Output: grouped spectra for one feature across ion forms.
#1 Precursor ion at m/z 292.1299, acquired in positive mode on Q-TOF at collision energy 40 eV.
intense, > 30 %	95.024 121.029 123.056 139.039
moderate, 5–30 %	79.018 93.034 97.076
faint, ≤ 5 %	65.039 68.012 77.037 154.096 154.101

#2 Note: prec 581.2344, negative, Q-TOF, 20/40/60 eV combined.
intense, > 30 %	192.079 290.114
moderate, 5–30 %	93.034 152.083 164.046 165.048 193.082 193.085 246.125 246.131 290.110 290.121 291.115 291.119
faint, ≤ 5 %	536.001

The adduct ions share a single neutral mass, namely 291.1226 from 292.1299 as [M+H]+, 291.1208 from 581.2344 as [2M-H]-.
FORMULA: C14H17N3O4
FRAGMENTS: from the [M+H]+ precursor, 139.039 C7H7O3+, 123.056 C6H7N2O+, 121.029 C7H5O2+, 95.024 C4H3N2O+, 93.034 C6H5O+
SMILES: CCn1cc(C(=O)N(C)Cc2cc(C(=O)O)c(C)o2)cn1
